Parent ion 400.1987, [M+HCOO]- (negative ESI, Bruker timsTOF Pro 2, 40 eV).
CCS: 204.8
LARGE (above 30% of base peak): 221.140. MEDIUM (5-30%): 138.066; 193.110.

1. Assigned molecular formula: C19H25N5O2
2. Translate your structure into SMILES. C(=O)(NCc1ccccc1)N1CCC(Nc2cc(OCC)ncn2)CC1
3. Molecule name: N-benzyl-4-[(6-ethoxypyrimidin-4-yl)amino]piperidine-1-carboxamide
